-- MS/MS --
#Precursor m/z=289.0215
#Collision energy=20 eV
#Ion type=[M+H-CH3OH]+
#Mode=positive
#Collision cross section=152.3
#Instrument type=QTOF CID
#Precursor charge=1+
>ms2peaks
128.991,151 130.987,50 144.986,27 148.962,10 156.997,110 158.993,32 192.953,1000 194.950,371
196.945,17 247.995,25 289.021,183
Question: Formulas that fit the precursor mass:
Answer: C11H6F2N8S (+0.1 ppm), C12H14ClFN2O3S (+2.1 ppm), C10H16ClF3N2S2 (+2.8 ppm), C10H16ClF2O5P (+3.9 ppm), C15H13ClN2O2S (+5.7 ppm); 96 CHNOPSFCl formulas within 10 ppm
Question: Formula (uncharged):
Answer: C12H14ClFN2O3S
Question: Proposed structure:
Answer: COCCN(CCC#N)S(=O)(=O)c1cccc(Cl)c1F
